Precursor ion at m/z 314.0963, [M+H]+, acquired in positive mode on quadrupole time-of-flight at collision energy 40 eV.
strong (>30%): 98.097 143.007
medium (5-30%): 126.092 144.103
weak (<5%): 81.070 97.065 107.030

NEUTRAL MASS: 313.0881
FRAGMENTS: 144.103 C7H14NO2+; 143.007 C7H5ClF+; 126.092 C7H12NO+; 98.097 C6H12N+
FORMULA: C15H17ClFNO3
RDBE: 7
GROUPS: carboxylic acid; amide; benzene ring; piperidine; aryl fluoride; aryl chloride
SMILES: CC1CCC(C(=O)O)CN1C(=O)Cc1c(F)cccc1Cl
